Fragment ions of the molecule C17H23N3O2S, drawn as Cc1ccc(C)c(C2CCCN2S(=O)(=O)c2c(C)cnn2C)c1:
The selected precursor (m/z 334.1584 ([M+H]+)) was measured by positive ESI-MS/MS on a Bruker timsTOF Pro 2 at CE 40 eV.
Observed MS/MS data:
Big peaks [30-100%]: [159.0231; 159.1176 [C12H15+]; 144.0943 [C11H12+]; 131.0863 [C10H11+]]
Mid-size peaks [5-30%]: [129.0708 [C10H9+]; 111.0562; 105.0709 [C8H9+]; 119.0866 [C9H11+]]
